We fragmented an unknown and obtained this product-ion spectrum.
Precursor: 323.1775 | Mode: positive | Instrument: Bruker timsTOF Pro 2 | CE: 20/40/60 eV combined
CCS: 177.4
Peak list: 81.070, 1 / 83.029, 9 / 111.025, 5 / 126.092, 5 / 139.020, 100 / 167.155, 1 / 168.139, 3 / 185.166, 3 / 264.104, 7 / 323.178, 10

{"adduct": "[M+H]+", "neutral_mass": "322.1693", "fragments": "264.104 C14H15FNO3+, 139.020 C7H4FO2+, 126.092 C7H12NO+, 111.025 C6H4FO+, 83.029 C5H4F+", "formula": "C17H23FN2O3", "smiles": "CC(C)NC(=O)C1CCCC(NC(=O)c2ccc(O)cc2F)C1", "name": "2-fluoro-4-hydroxy-N-{3-[(propan-2-yl)carbamoyl]cyclohexyl}benzamide"}
